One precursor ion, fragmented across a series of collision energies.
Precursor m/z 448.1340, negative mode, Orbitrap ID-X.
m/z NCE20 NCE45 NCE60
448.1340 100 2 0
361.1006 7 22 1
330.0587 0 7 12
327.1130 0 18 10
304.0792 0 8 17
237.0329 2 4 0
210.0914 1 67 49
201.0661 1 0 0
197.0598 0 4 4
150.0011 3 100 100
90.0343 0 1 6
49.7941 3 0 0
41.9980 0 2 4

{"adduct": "[M-H]-", "fragments": "361.1006 C21H17N2O2S-; 330.0587 C20H12NO2S-; 304.0792 C19H14NOS-", "formula": "C24H23N3O4S", "smiles": "CNC(=O)c1c(NC(=O)c2ccc(-c3ccccc3)cc2)sc2c1CCN(C(=O)OC)C2"}
